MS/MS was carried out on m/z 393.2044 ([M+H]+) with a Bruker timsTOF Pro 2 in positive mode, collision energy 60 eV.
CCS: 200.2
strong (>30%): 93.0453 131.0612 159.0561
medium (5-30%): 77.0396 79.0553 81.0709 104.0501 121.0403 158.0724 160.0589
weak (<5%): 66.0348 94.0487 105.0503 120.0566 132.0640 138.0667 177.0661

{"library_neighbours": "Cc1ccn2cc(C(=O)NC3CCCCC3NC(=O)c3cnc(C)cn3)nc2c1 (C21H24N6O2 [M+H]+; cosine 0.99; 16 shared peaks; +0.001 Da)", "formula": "C21H24N6O2", "smiles": "Cc1ccc2nc(C(=O)NC3CCCCC3NC(=O)c3cnc(C)cn3)cn2c1"}
